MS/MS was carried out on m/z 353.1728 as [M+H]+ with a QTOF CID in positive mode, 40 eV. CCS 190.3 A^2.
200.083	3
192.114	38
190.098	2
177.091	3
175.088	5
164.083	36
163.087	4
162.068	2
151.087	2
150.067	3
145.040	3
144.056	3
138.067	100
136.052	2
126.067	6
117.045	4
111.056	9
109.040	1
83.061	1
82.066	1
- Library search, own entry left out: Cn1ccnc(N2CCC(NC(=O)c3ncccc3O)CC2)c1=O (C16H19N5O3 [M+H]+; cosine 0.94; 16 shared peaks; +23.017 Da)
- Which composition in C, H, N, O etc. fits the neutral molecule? C18H20N6O2
- Determine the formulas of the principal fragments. 192.114 C10H14N3O+; 164.083 C8H10N3O+; 138.067 C6H8N3O+
- Compound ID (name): 5-cyano-6-methyl-N-[1-(4-methyl-3-oxo-3,4-dihydropyrazin-2-yl)piperidin-4-yl]pyridine-2-carboxamide
- Translate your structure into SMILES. Cc1nc(C(=O)NC2CCN(c3nccn(C)c3=O)CC2)ccc1C#N
